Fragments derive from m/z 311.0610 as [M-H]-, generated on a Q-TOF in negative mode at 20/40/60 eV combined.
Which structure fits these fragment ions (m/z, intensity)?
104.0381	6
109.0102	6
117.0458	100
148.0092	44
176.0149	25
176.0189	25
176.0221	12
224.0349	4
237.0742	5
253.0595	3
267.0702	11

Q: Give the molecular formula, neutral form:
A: C15H12N4O2S
Q: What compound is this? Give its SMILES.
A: O=C(O)CSc1nnc(-c2ccncc2)n1-c1ccccc1
